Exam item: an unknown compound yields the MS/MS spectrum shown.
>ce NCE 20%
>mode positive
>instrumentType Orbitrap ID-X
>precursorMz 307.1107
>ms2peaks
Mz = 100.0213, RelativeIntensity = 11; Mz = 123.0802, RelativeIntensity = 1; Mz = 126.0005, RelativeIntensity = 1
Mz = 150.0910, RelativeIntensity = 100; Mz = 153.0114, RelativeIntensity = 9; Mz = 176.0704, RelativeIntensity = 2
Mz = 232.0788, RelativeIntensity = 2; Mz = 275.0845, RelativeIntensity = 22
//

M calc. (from [M+H]+): 307.1107 - 1.0073 = 306.1034 Da
Filtering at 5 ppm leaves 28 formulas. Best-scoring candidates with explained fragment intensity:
C15H18N2O3S -1.3 ppm, 100%
C10H19ClN6OS +1.5 ppm, 100%
C9H19N6O2PS +2.1 ppm, 85%
C8H15FN8O2S +3.8 ppm, 85%
Tied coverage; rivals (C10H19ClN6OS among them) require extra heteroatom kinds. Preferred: C15H18N2O3S, -1.3 ppm, RDBE 8.
Assign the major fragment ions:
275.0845 C14H15N2O2S+, loss of methanol (CH4O)
153.0114 C6H5N2OS+, loss of C9H14O2
150.0910 C9H12NO+, loss of C6H7NO2S
100.0213 C4H6NS+, loss of C11H13NO3
This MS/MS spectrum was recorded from COc1cccc(C(CNC(=O)Nc2cccs2)OC)c1, which has the formula C15H18N2O3S.
